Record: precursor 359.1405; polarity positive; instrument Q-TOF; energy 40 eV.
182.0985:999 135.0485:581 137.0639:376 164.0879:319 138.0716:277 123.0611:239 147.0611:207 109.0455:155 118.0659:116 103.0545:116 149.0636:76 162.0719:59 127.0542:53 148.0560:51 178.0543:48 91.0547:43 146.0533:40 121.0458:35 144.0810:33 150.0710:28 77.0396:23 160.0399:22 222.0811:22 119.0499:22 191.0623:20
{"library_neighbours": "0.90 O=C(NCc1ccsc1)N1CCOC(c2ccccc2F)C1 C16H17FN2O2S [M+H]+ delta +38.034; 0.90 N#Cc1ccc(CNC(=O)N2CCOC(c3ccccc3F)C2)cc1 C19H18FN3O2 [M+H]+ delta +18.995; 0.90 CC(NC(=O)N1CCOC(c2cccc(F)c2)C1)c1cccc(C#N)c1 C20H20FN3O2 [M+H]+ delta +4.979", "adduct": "[M+H]+", "formula": "C19H19FN2O4", "diagnostic_ions": "109.0455 = fluorobenzyl", "name": "3-({[2-(4-fluorophenyl)morpholine-4-carbonyl]amino}methyl)benzoic acid", "smiles": "O=C(O)c1cccc(CNC(=O)N2CCOC(c3ccc(F)cc3)C2)c1"}
